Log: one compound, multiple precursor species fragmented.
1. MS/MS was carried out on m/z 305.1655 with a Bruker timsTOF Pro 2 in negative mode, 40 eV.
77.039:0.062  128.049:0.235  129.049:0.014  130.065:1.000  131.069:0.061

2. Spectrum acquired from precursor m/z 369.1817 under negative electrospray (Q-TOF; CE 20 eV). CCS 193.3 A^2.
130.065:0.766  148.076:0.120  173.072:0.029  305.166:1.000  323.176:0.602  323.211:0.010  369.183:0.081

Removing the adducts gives 324.1833 from 305.1655 as [M-H-H2O]-; 324.1835 from 369.1817 as [M+HCOO]-.
Q: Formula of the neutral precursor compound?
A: C20H24N2O2
Q: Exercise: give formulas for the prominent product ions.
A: from the [M+HCOO]- precursor, 323.176 C20H23N2O2-, 305.166 C20H21N2O-, 148.076 C9H10NO-, 130.065 C9H8N-
Q: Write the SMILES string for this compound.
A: Cc1cc(C)cc(CCNC(=O)NC2c3ccccc3CC2O)c1
